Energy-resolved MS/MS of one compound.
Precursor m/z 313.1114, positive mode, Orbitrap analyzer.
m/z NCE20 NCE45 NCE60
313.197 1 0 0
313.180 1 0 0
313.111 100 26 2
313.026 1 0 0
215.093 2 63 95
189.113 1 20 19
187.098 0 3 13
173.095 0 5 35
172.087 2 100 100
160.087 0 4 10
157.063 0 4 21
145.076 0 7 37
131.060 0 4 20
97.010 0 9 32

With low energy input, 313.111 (C16H17N4OS+) is the prominent product ion; with high energy input, 172.087 (C10H10N3+) is.
Give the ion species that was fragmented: [M+H]+. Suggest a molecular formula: C16H16N4OS. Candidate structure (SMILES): Cn1cc(-c2cncc(CNC(=O)Cc3ccsc3)c2)cn1.
